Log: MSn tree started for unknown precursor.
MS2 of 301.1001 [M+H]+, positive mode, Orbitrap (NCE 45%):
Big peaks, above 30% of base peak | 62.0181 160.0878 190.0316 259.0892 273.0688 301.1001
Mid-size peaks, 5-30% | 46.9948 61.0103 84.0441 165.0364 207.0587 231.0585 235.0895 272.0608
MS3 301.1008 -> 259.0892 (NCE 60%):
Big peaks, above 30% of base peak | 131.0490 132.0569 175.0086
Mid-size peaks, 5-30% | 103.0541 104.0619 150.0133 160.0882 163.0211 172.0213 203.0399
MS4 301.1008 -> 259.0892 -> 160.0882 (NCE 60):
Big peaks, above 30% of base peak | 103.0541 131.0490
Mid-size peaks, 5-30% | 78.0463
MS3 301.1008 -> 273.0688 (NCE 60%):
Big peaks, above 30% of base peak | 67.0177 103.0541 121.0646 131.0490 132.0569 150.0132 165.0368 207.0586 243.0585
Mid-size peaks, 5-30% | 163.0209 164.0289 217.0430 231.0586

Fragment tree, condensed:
C16H17N2O2S+ -(C2H2O)-> C14H15N2OS+
C16H17N2O2S+ -(C2H4)-> C14H13N2O2S+
formula: C16H16N2O2S
smiles: CCOc1ccc(-c2c(C)sc3nc(=O)cc(C)n23)cc1
name: 3-(4-ethoxyphenyl)-2,5-dimethyl-7H-[1,3]thiazolo[3,2-a]pyrimidin-7-one
